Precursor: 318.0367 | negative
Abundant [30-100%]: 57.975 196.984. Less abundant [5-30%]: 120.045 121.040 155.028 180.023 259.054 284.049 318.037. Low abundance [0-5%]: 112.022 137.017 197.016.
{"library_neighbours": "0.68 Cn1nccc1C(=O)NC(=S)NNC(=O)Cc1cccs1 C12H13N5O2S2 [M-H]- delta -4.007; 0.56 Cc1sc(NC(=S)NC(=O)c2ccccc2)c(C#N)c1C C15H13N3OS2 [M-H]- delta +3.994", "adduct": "[M-H]-", "neutral_mass": "319.0449", "formula": "C14H13N3O2S2", "fragments": "196.984 C7H5N2OS2-; 155.028 C6H7N2OS-; 57.975 CNS-", "smiles": "Cc1cc(C(N)=O)c(NC(=S)NC(=O)c2ccccc2)s1", "instrument": "Orbitrap ID-X", "collision_energy": "20% (normalized)"}
